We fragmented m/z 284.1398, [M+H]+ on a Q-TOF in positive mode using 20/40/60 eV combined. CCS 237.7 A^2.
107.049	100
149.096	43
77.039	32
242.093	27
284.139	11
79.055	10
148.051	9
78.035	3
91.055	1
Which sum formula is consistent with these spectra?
C16H17N3O2
Annotated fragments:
149.096 C10H13O+, 107.049 C7H7O+, 77.039 C6H5+
Signature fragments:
77.039 = phenyl
Deduced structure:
CC(C)Oc1cccc(Cn2nc3ccccn3c2=O)c1
